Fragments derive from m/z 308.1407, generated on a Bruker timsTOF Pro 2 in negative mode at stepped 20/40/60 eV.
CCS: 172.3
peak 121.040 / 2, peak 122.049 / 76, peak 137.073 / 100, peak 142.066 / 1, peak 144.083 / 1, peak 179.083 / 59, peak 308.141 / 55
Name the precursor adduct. [M-H]-. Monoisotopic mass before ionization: 309.1477. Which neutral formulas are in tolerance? C18H19N3O2 (+0.8 ppm), C13H19F4N3O (+5.0 ppm), C11H24FN5S2 (+7.3 ppm), C16H18F3N3 (+8.7 ppm), C14H25ClFNO3 (-8.8 ppm); 26 CHNOPSFCl formulas within 10 ppm. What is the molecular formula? C18H19N3O2. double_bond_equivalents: 11. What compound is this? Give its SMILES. Cc1cc(=O)n(C)cc1NC(=O)CCc1c[nH]c2ccccc12. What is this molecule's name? N-(1,4-dimethyl-6-oxo-1,6-dihydropyridin-3-yl)-3-(1H-indol-3-yl)propanamide.
